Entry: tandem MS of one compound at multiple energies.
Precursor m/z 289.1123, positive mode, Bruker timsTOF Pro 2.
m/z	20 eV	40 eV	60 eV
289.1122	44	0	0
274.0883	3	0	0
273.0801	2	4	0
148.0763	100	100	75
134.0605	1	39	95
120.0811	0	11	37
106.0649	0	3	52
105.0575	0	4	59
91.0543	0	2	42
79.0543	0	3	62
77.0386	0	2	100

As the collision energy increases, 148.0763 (C9H10NO+) gives way to 77.0386 (C6H5+) as the dominant ion.
Adduct	[M+H]+
Fragments	148.0763 C9H10NO+; 134.0605 C8H8NO+; 120.0811 C8H10N+; 106.0649 C7H8N+; 105.0575 C7H7N+; 91.0543 C7H7+; 79.0543 C6H7+; 77.0386 C6H5+
Formula	C14H16N4OS
Smiles	c1cc(C(=O)Nc2nnc(C3CC3)s2)ccc1N(C)C
Name	N-(5-cyclopropyl-1,3,4-thiadiazol-2-yl)-4-(dimethylamino)benzamide
